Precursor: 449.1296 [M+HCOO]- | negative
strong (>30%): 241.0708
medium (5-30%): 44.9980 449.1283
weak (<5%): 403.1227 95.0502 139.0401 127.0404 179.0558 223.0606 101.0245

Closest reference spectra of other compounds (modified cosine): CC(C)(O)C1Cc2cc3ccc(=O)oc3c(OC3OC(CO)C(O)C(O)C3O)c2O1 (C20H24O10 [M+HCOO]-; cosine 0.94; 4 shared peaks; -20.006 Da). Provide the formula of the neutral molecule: C17H24O11. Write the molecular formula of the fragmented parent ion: C18H25O13-. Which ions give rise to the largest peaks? 403.1227 C17H23O11-; 241.0708 C11H13O6-; 44.9980 CHO2-. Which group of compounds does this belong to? Prenol lipids / Terpene glycosides. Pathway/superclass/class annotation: Terpenoids / Monoterpenoids. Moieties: ester; ketone; alcohol; methoxy; glycoside. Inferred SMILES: COC(=O)C1=COC(OC2OC(CO)C(O)C(O)C2O)C2C(C)CC(=O)C12O. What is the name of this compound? Hastatoside. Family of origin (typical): Verbenaceae. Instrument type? Orbitrap ID-X. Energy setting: NCE 15%.
